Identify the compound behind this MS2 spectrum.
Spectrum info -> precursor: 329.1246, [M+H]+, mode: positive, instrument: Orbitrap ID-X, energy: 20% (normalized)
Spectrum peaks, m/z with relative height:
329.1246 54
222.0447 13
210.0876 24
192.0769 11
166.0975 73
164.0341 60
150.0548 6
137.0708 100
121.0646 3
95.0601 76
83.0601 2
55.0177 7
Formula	C16H16N4O4
Smiles	O=C(Nc1ccc2c(c1)OCO2)N1CC(c2nc(C3CC3)no2)C1
